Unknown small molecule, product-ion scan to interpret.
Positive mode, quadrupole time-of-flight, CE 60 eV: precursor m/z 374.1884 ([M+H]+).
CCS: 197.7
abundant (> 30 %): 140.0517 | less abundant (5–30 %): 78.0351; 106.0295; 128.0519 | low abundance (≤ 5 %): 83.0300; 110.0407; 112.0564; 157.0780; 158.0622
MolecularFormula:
C20H24FN3O3
Present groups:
methoxy; urea; benzene ring; pyridine; aryl fluoride
Canonical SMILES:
COc1ccnc(CNC(=O)NC2CC(Oc3ccccc3)C2(C)C)c1F
